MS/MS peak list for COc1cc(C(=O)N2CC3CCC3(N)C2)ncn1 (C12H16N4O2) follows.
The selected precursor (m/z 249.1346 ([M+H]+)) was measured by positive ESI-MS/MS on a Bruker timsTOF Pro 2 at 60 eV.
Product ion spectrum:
strong (>30%): 148.051 [C7H6N3O+] 106.041 [C5H4N3+] 94.053 [C5H6N2+] 80.050 [C5H6N+] 77.039 [C6H5+]
medium (5-30%): 189.078 [C9H9N4O+] 147.067 [C7H7N4+] 136.050 [C6H6N3O+] 132.056 [C7H6N3+] 121.040 [C6H5N2O+] 120.056 [C6H6N3+] 117.058 104.037 [C6H4N2+] 94.066 [C6H8N+] 93.058 [C6H7N+] 82.029 81.058 [C5H7N+] 81.045 [C4H5N2+] 79.054 [C6H7+] 79.030 [C4H3N2+]
CCS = 155.1
